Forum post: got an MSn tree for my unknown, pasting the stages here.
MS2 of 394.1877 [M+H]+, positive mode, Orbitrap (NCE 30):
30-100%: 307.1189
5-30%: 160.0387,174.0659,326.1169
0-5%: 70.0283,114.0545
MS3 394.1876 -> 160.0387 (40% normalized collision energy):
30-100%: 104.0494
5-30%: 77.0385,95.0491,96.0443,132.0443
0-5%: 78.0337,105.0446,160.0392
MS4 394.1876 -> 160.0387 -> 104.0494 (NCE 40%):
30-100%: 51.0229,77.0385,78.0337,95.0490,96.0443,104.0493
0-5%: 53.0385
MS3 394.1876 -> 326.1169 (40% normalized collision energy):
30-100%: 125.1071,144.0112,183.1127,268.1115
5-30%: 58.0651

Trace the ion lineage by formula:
C21H24N5O3+ -(C12H18N4O)-> C9H6NO2+ -(C2O2)-> C7H6N+
- Which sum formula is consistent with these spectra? C21H23N5O3
- Deduced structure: Cc1c(NC(=O)c2cnc3c(c2)c(C)nn3C)cccc1C(=O)N1CCOCC1
